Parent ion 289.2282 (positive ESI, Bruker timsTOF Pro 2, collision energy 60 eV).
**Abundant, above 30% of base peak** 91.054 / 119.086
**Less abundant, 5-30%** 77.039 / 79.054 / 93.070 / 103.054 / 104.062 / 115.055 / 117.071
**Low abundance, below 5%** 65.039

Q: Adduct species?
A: [M+H]+
Q: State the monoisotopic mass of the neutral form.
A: 288.2202
Q: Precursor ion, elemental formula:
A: C18H29N2O+
Q: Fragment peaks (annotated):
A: 119.086 C9H11+, 117.071 C9H9+, 104.062 C8H8+, 91.054 C7H7+, 77.039 C6H5+
Q: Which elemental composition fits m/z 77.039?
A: C6H5+
Q: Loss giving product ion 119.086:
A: C9H18N2O
Q: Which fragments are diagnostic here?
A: 91.054 = benzyl/tropylium; 77.039 = phenyl
Q: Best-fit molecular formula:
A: C18H28N2O
Q: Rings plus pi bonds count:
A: 6
Q: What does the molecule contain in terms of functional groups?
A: amide; secondary amine; benzene ring
Q: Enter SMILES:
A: Cc1ccc(CNC(CC(N)=O)C2CCCCC2)c(C)c1
